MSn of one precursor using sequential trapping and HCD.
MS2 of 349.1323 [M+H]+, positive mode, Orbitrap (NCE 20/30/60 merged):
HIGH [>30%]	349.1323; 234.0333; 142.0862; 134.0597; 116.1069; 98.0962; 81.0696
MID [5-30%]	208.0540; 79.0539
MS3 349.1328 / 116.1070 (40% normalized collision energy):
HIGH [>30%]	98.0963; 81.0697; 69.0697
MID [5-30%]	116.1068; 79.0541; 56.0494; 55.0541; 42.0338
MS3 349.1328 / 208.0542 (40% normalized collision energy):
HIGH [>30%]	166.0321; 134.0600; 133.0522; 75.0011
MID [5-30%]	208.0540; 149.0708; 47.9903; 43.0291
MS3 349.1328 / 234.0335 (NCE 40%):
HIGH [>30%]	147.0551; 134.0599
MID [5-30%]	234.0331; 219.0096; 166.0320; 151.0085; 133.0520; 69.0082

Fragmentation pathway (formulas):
C16H21N4O3S+, minus C10H7N3O2S gives C6H14NO+
C16H21N4O3S+, minus C7H11NO2 gives C9H10N3OS+
C16H21N4O3S+, minus C6H13NO gives C10H8N3O2S+
FORMULA: C16H20N4O3S
SMILES: O=C(Nc1nnc(-c2ccc(OC)cc2)s1)N1CC(O)C(C)(C)C1
